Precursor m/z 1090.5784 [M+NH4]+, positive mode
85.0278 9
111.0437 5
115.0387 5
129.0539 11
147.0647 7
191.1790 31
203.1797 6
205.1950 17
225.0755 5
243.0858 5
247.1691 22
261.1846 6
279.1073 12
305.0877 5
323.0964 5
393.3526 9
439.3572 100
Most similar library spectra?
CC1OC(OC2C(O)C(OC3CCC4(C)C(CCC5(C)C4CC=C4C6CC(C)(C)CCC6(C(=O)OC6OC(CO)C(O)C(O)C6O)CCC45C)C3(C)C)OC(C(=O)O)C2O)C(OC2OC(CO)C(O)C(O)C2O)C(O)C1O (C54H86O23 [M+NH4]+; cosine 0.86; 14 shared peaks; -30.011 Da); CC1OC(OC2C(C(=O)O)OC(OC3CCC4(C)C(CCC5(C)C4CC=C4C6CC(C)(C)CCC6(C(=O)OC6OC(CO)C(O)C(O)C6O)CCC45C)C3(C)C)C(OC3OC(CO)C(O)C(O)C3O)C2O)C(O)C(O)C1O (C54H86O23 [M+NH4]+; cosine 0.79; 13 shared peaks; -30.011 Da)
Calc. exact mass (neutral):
1072.5454
Formula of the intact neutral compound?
C53H84O22
Class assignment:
Terpene glycosides
functional_groups:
carboxylic acid; ester; alcohol; glycoside
Annotation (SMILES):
CC1OC(OC2C(O)COC(OC3C(OC4CCC5(C)C(CCC6(C)C5CC=C5C7CC(C)(C)CCC7(C(=O)OC7OC(CO)C(O)C(O)C7O)CCC56C)C4(C)C)OC(C(=O)O)C(O)C3O)C2O)C(O)C(O)C1O
Instrument:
Orbitrap ID-X
Which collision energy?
NCE 20%
